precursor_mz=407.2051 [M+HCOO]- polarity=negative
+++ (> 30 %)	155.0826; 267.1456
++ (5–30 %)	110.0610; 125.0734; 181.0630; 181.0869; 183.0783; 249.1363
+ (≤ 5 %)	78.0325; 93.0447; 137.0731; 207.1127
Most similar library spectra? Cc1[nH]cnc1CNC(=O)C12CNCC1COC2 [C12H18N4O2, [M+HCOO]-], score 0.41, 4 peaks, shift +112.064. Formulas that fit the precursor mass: C17H26N6O3 (+0.7 ppm), C12H29F3N6OS (-1.8 ppm), C14H30ClF3N4O (+2.4 ppm), C16H31ClN4O3 (-4.3 ppm); 40 CHNOPSFCl formulas within 10 ppm. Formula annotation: C17H26N6O3. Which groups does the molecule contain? urea; pyrazole. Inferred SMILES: C(NC(=O)NCc1c[nH]nc1C)(c1nc(C(C)C)no1)C1CCOCC1. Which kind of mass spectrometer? Bruker timsTOF Pro 2. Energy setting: 40 eV. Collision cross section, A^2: 204.5.
